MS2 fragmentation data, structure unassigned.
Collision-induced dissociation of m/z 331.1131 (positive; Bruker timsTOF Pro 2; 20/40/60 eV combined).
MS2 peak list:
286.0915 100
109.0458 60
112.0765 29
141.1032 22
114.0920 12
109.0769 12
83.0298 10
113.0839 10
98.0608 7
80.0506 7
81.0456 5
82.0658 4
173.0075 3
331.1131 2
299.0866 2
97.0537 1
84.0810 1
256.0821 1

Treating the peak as [M+H]+ leaves a neutral of 331.1131 - 1.0073 = 330.1058 Da.
formula_candidates=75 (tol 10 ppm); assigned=C14H19FN2O4S; error=+2.6 ppm; rdbe=6
Assigned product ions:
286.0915 C13H17FNO3S+, loss of formamide (or NH3 + CO) (CH3NO)
141.1032 C7H13N2O+, loss of C7H7FO3S
114.0920 C6H12NO+, loss of C8H8FNO3S
113.0839 C6H11NO+, loss of C8H9FNO3S
112.0765 C6H10NO+, loss of C8H10FNO3S
109.0458 C7H6F+, loss of C7H14N2O4S; fluorobenzyl
98.0608 C5H8NO+, loss of C9H12FNO3S
Rough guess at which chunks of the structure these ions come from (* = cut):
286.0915 *C1(COC)CCCN1S(=O)(=O)c1cc(F)ccc1C
114.0920 *N1CCCC1(*)COC
113.0839 *N1CCCC1(*)COC
112.0765 *N1CCCC1(*)COC
Confirmed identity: 1-(5-fluoro-2-methylbenzenesulfonyl)-2-(methoxymethyl)pyrrolidine-2-carboxamide, C14H19FN2O4S, COCC1(C(N)=O)CCCN1S(=O)(=O)c1cc(F)ccc1C
WARNING: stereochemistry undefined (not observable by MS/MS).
